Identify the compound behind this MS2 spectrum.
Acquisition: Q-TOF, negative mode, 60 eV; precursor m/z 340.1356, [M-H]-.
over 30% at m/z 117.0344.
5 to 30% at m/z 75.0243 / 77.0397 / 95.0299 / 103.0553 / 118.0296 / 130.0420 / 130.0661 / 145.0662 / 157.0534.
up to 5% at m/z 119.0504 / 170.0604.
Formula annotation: C20H20FNO3. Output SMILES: O=C(CCc1ccccc1C(=O)O)NC1(c2ccccc2F)CCC1.
